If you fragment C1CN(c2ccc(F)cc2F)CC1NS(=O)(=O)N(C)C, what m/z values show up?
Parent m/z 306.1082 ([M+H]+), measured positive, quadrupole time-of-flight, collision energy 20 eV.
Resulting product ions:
306.109:15[C12H18F2N3O2S+] 263.049:7 261.051:100[C10H11F2N2O2S+] 195.073:3[C10H9F2N2+] 180.062:5[C10H8F2N+] 142.047:28[C7H6F2N+]
Ion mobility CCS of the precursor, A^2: 159.6
